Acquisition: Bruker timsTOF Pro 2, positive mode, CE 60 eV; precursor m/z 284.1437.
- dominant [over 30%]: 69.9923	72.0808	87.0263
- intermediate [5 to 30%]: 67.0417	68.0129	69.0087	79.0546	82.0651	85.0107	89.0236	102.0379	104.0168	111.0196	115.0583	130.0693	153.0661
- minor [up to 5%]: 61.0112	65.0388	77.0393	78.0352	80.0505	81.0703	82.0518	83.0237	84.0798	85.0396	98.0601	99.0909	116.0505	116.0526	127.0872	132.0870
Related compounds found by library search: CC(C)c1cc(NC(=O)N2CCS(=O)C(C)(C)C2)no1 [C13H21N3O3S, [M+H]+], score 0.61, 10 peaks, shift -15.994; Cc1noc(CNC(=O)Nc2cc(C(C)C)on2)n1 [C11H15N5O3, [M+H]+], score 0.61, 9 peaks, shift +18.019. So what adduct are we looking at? [M+H]+. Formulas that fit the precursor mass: C18H18FNO (-2.9 ppm), C13H21N3O2S (+3.4 ppm), C10H19F2N3O4 (+7.3 ppm), C10H25N3O2S2 (-8.5 ppm), C8H19F2N7S (-9.4 ppm); 20 CHNOPSFCl formulas within 10 ppm. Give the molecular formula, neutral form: C13H21N3O2S. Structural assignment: CC1(C)CN(C(=O)Nc2cc(C(C)C)on2)CCS1. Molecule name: 2,2-dimethyl-N-[5-(propan-2-yl)-1,2-oxazol-3-yl]thiomorpholine-4-carboxamide.
